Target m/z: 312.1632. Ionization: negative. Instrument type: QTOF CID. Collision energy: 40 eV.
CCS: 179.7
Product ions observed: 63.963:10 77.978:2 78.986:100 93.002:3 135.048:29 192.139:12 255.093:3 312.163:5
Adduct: [M-H]-
Neutral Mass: 313.1712
Formula: C16H27NO3S
Smiles: CC(C)CS(=O)(=O)CC(=O)NC1CC2CC1C1CCCC21
Name: 2-(2-methylpropanesulfonyl)-N-{tricyclo[5.2.1.0,2,6]decan-8-yl}acetamide
